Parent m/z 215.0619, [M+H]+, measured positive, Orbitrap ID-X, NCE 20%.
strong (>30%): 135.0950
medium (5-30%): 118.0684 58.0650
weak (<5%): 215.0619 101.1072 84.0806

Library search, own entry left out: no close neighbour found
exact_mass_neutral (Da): 214.0541
Anyone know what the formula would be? C5H15N2O3PS
Note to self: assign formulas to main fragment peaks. 135.0950 C5H15N2S+; 118.0684 C5H12NS+; 58.0650 C3H8N+
Chemotaxonomic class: Organothiophosphorus compounds
Best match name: amifostine
Write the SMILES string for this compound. NCCCNCCSP(=O)(O)O
